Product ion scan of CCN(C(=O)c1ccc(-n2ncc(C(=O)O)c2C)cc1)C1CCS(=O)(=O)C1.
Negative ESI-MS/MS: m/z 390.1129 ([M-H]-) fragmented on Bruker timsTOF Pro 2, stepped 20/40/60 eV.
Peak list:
<pre>
[63.9633,3]
[90.9870,2]
[92.0512,8]
[156.0684,2]
[157.0770,11]
[163.0877,8]
[228.1153,13]
[254.1298,5]
[281.0972,11]
[346.1243,100]
[390.1139,34]
</pre>
